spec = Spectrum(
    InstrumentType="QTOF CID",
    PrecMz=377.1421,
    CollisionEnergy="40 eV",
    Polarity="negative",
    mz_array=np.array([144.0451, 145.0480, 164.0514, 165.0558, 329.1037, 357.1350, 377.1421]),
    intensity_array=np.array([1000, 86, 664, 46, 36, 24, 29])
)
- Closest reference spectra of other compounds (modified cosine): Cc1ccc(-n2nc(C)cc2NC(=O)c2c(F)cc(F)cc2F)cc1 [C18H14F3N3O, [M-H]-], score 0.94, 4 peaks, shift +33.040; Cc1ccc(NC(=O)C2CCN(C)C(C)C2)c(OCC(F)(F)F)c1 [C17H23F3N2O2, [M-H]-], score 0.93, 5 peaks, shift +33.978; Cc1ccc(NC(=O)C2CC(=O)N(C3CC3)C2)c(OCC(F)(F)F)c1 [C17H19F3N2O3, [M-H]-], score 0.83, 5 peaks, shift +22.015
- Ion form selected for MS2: [M-H]-
- Formula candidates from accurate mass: C21H19FN4O2 (+0.5 ppm), C13H20F6N4O2 (+0.9 ppm), C11H28FN4O5PS (-2.2 ppm); 112 CHNOPSFCl formulas within 10 ppm
- Neutral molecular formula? C21H19FN4O2
- Peak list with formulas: 329.1037 C19H13N4O2-, 164.0514 C9H7FNO-, 144.0451 C9H6NO-
- How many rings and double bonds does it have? 14
- Which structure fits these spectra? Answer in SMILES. Cc1ccccc1-c1cc(NC(=O)c2cc3c(cc2F)NC(=O)CC3)n(C)n1
